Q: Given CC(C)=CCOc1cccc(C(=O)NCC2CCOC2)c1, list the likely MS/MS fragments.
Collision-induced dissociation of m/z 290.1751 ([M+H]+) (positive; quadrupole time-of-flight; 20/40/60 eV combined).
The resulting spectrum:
Ion m/z | rel. int.
:--- | :---
65.0391 | 5
92.0260 | 4
93.0338 | 40
120.0210 | 3
121.0289 | 100
189.0916 | 42
222.1127 | 5
290.1754 | 19
